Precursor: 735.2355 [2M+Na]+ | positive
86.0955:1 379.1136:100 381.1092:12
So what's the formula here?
C16H24N2O3S2
Structure, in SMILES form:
O=C(C1CCN(S(=O)(=O)c2cccs2)CC1)N1CCCCCC1
Which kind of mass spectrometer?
Bruker timsTOF Pro 2
Which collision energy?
40 eV
Collision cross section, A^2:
264.2
